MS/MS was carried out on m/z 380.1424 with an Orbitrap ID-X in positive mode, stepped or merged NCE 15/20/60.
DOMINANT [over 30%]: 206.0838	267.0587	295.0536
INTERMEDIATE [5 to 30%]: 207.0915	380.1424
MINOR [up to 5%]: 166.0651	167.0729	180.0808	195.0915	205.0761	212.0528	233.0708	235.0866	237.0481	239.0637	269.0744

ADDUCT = [M+H]+
FORMULA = C21H21N3O2S
GROUPS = amide, thioether, benzene ring
SMILES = C(=O)(CSc1nccn(-c2cccc3ccccc23)c1=O)NC1CCCC1
